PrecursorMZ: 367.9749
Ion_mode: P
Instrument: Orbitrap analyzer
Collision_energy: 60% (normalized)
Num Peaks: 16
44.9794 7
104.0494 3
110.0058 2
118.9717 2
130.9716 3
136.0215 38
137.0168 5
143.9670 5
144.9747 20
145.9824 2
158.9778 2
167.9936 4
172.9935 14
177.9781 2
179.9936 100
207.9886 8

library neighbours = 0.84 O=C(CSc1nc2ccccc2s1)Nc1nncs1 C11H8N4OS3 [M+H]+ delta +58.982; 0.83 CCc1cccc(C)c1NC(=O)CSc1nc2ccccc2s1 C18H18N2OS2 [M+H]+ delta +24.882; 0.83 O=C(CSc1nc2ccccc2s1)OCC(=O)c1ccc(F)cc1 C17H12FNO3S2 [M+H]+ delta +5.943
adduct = [M+H]+
formula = C14H10ClN3OS3
precursor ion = C14H11ClN3OS3+
smiles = O=C(CSc1nc2ccccc2s1)NN=Cc1ccc(Cl)s1
